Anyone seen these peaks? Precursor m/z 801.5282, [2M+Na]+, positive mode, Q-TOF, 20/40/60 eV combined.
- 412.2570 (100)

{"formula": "C22H35N3O3", "fragments": "412.2570 C22H35N3NaO3+"}
